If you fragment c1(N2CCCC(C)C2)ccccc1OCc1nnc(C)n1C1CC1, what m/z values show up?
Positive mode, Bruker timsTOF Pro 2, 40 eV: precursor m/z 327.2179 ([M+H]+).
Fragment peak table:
190.123 : 100% [C12H16NO+], 136.087 : 42% [C7H10N3+], 122.072 : 28% [C6H8N3+], 162.092 : 13% [C10H12NO+], 204.139 : 12% [C13H18NO+], 136.076 : 11% [C8H10NO+], 148.076 : 11% [C9H10NO+], 122.060 : 8% [C7H8NO+], 120.045 : 7% [C7H6NO+], 327.219 : 5% [C19H27N4O+], 285.171 : 3% [C16H21N4O+], 134.061 : 2% [C8H8NO+]
